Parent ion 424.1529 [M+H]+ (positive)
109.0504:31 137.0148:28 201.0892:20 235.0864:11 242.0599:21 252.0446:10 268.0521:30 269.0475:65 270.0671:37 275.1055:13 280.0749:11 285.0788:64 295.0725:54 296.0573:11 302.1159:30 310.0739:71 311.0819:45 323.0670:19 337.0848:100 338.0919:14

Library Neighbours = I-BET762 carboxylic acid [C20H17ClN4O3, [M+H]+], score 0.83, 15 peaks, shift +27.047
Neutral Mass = 423.1462
Candidate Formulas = C15H29F3NO5PS (0.0 ppm), C22H22ClN5O2 (-1.4 ppm), C12H22FN9O5S (+1.8 ppm); 86 CHNOPSFCl formulas within 5 ppm
Formula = C22H22ClN5O2
Fragments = 337.0848 C18H14ClN4O+, 310.0739 C17H13ClN3O+, 302.1159 C15H17ClN5+, 285.0788 C16H14ClN2O+, 270.0671 C16H13ClNO+, 268.0521 C16H11ClNO+
Smiles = CCNC(=O)CC1N=C(c2ccc(Cl)cc2)c2cc(OC)ccc2-n2c(C)nnc21
Instrument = Orbitrap ID-X
Collision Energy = NCE 60%
